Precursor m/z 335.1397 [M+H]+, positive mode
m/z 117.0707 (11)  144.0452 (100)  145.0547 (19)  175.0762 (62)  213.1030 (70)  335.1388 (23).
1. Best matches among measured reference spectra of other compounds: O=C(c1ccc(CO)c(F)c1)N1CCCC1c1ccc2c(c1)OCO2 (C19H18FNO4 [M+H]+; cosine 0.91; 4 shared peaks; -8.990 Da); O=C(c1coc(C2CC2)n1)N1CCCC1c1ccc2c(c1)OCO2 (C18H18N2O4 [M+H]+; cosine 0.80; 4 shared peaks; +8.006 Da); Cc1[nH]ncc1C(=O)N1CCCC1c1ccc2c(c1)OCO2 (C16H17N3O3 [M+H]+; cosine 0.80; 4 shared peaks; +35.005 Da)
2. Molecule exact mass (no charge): 334.1317
3. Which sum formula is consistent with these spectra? C20H18N2O3
4. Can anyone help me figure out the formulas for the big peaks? 213.1030 C13H13N2O+, 175.0762 C11H11O2+, 145.0547 C9H7NO+, 144.0452 C9H6NO+, 117.0707 C9H9+
5. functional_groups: amide; nitrile; benzene ring; pyrrolidine
6. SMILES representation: N#CCc1cccc(C(=O)N2CCCC2c2ccc3c(c2)OCO3)c1
7. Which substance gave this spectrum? 2-{3-[2-(1,3-dioxaindan-5-yl)pyrrolidine-1-carbonyl]phenyl}acetonitrile
8. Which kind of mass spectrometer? Bruker timsTOF Pro 2
9. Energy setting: 20 eV
10. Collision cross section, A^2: 174.8
